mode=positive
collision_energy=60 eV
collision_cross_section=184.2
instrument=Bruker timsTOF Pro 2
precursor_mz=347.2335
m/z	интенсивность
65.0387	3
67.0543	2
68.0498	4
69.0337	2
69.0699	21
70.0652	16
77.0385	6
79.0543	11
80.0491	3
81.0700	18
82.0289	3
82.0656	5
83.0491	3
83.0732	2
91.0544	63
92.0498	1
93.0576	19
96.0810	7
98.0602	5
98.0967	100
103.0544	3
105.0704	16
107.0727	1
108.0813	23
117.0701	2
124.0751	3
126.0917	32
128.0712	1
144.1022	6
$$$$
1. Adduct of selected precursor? [M+H]+
2. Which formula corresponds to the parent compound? C20H30N2O3
3. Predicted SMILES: CC(C)C(CNC(=O)N1CCC(C(=O)O)C(C)C1)Cc1ccccc1
